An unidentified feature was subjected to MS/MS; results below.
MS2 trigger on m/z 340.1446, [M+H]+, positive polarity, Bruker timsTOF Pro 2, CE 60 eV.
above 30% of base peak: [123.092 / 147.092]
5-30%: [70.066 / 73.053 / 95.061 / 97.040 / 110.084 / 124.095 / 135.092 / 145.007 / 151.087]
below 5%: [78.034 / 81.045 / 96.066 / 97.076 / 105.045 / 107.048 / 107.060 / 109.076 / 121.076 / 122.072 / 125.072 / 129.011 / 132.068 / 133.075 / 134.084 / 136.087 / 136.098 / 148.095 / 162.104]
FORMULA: C14H21N5O3S
SMILES: COC1CC(c2nc(C)c(C)[nH]2)N(S(=O)(=O)c2ccnn2C)C1
NAME: 2-[(2S,4R)-4-methoxy-1-[(1-methyl-1H-pyrazol-5-yl)sulfonyl]pyrrolidin-2-yl]-4,5-dimethyl-1H-imidazole
